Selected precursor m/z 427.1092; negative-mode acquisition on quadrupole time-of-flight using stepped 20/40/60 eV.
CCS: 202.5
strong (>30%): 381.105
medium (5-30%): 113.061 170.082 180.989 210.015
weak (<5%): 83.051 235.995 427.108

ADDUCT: [M+HCOO]-
FORMULA: C18H23ClN2O3S
GROUPS: alcohol; urea; benzene ring; thiophene; aryl chloride
SMILES: Cc1c(CNC(=O)NCC(CO)C2CCOC2)sc2ccc(Cl)cc12
NAME: 3-[(5-chloro-3-methyl-1-benzothiophen-2-yl)methyl]-1-[3-hydroxy-2-(oxolan-3-yl)propyl]urea
